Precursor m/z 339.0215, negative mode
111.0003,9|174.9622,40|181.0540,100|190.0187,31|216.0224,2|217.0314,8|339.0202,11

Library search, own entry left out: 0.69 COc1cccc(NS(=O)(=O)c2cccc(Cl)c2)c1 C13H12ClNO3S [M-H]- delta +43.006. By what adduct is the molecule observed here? [M-H]-. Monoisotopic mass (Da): 340.0285. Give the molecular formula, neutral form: C14H13ClN2O4S. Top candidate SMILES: NC(=O)COc1cccc(NS(=O)(=O)c2ccc(Cl)cc2)c1. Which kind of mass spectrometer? Bruker timsTOF Pro 2. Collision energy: 40 eV. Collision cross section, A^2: 174.7.
